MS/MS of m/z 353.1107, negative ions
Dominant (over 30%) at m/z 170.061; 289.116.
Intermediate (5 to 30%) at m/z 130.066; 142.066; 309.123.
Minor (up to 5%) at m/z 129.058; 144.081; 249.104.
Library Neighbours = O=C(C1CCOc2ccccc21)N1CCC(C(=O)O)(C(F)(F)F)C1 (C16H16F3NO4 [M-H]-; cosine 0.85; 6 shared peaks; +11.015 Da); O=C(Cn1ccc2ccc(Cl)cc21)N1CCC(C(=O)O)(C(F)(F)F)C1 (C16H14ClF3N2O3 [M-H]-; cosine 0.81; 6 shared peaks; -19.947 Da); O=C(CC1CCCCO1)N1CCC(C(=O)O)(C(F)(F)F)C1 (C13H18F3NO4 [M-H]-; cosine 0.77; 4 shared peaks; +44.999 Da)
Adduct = [M-H]-
Neutral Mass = 354.1191
Formula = C17H17F3N2O3
Neutral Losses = CO2 (carbon dioxide) to 309.123
Groups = carboxylic acid, amide, benzene ring, indole, pyrrolidine, trifluoromethyl
Smiles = Cc1cc2ccccc2n1CC(=O)N1CCC(C(=O)O)(C(F)(F)F)C1
Instrument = Bruker timsTOF Pro 2
Collision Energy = 20/40/60 eV combined
Ccs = 178.4
